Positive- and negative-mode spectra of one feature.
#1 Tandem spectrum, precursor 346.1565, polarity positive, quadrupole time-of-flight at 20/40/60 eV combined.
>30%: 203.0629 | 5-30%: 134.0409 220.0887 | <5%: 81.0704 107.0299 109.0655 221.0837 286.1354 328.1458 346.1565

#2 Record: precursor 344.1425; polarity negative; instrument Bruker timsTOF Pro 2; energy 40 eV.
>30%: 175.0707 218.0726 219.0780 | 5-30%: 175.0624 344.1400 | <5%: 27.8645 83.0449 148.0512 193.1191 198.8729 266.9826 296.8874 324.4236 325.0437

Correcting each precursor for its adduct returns 345.1492 from 346.1565 as [M+H]+; 345.1498 from 344.1425 as [M-H]-.
Composition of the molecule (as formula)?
C18H20FN3O3
Top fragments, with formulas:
from the [M+H]+ precursor, 328.1458 C18H19FN3O2+; 286.1354 C16H17FN3O+; 220.0887 C11H11FN3O+; 203.0629 C11H8FN2O+
Predicted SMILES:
O=C(NC1(CC(=O)O)CCCC1)c1cc(-c2ccc(F)cc2)n(C)n1
